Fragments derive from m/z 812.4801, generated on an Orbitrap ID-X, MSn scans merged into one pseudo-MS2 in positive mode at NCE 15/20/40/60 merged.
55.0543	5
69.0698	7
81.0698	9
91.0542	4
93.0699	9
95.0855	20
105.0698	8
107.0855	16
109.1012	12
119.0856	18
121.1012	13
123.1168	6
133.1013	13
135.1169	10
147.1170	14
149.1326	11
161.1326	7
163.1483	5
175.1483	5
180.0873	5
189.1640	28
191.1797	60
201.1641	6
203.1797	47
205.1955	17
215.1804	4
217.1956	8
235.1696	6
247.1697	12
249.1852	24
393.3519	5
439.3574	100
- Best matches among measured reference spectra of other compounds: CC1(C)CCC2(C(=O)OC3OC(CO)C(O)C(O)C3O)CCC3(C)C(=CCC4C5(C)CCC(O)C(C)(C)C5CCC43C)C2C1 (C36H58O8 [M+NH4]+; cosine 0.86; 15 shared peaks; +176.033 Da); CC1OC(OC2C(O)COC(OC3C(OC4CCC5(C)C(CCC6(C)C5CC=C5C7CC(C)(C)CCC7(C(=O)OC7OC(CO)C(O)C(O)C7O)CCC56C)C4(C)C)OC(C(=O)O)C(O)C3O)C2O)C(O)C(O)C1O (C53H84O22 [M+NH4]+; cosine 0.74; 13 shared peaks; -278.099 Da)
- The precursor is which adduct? [M+NH4]+
- Monoisotopic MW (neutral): 794.4453
- Molecular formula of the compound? C42H66O14
- Assigned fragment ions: 439.3574 C30H47O2+; 249.1852 C16H25O2+; 205.1955 C15H25+; 203.1797 C15H23+; 191.1797 C14H23+; 189.1640 C14H21+; 119.0856 C9H11+; 95.0855 C7H11+
- Rings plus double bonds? 10
- Class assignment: Prenol lipids / Terpene glycosides
- Moieties: carboxylic acid, ester, alcohol, glycoside
- Proposed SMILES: CC1(C)CCC2(C(=O)OC3OC(CO)C(O)C(O)C3O)CCC3(C)C(=CCC4C5(C)CCC(OC6OC(C(=O)O)C(O)C(O)C6O)C(C)(C)C5CCC43C)C2C1
- So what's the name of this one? Wedelin
- Occurs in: Panax japonicus, Chenopodium quinoa and 4 more
